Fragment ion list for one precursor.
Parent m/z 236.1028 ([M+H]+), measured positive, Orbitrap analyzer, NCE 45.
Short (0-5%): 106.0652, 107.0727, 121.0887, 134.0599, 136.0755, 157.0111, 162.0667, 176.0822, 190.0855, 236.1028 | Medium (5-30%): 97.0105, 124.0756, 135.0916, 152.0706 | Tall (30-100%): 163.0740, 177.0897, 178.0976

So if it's [M+H]+, the molecule itself is 236.1028 - 1.0073 = 235.0955 Da.
A 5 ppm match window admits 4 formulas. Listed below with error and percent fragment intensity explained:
C9H15F2N3S +0.2 ppm, 9%
C11H13N3O3 -0.7 ppm, 95%
C6H14ClN7O +2.9 ppm, 63%
The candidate C11H13N3O3 wins on explained fragment intensity; error -0.7 ppm, RDBE 7.
Taking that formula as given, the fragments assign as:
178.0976 C9H12N3O+, loss of C2H2O2
177.0897 C9H11N3O+, loss of C2H3O2
163.0740 C8H9N3O+, loss of C3H5O2
Q: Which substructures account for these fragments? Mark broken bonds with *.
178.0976 *Oc1nn(C)c2nc(C)cc(C)c12
177.0897 *Oc1nn(C)c2nc(C)cc(C)c12
ID: Cc1cc(C)c2c(OCC(=O)O)nn(C)c2n1  FORMULA: C11H13N3O3
